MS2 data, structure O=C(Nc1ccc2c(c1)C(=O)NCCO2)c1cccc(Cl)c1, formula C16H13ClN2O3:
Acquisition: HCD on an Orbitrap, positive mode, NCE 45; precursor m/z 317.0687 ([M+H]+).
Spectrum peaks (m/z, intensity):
strong (over 30%): 138.9948
medium (5 to 30%): 70.0287	317.0707	274.0280	299.0600
weak (up to 5%): 248.0486	272.0492	247.0407	129.0105	42.0339
